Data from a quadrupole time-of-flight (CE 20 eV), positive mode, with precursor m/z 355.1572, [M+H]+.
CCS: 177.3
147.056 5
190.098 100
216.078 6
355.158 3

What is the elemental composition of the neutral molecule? C19H19FN4O2. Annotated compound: 1-[2-(4-fluorophenyl)ethyl]-3-methyl-3-[(4-oxo-3,4-dihydroquinazolin-2-yl)methyl]urea. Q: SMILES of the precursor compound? c1(CCNC(=O)N(C)Cc2nc3ccccc3c(=O)[nH]2)ccc(F)cc1.
